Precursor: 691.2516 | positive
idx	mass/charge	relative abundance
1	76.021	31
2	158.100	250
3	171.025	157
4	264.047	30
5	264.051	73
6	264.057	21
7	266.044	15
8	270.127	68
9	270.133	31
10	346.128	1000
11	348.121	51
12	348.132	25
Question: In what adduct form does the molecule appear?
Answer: [2M+H]+
Question: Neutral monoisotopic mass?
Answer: 345.1210
Question: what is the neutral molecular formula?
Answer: C16H21F2NO3S
Question: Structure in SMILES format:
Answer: CCC1(CC)CN(C(=O)c2ccc(OC(F)F)cc2)CCS1=O
Question: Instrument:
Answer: Bruker timsTOF Pro 2
Question: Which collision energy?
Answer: 40 eV
Question: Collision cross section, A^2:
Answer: 263.3
